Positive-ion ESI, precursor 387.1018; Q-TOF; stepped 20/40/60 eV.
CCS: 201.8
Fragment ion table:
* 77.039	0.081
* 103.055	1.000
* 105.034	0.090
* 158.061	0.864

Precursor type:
[M+H]+
Which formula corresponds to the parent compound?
C19H18N2O5S
Canonical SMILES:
CN(C)S(=O)(=O)c1ccc(C(=O)OCc2ncc(-c3ccccc3)o2)cc1
